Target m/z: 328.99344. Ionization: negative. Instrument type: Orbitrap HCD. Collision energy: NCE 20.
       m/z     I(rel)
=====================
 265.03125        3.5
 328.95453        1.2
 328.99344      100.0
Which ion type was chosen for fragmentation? [M-H]-. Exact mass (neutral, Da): 329.9997. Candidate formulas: C16H5ClF2N2O2 (-0.1 ppm), C13H9Cl2F5 (+1.7 ppm), C8H9ClF2N4O4S (+1.8 ppm), C13H12Cl2N2O2S (+3.2 ppm), C8H11FN2O7S2 (+4.7 ppm); 60 CHNOPSFCl formulas within 5 ppm. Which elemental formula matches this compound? C13H12Cl2N2O2S. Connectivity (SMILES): Cc1cc(C)cc(NS(=O)(=O)c2cnc(Cl)c(Cl)c2)c1.
